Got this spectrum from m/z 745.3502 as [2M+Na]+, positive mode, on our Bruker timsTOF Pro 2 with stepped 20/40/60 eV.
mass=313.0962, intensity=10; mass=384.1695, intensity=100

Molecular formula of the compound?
C19H24FN3O3
What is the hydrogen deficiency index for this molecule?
9
Structure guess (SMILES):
NC(=O)c1cc(NC(=O)C2CCCCC2C(=O)N2CCCC2)ccc1F
